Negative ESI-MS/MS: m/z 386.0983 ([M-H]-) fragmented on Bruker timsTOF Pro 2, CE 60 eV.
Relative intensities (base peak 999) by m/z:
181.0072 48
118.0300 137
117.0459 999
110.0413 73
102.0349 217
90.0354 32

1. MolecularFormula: C19H18FN3O3S
2. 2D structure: N#Cc1ccc(S(=O)(=O)N2CCC(C(=O)Nc3ccc(F)cc3)CC2)cc1
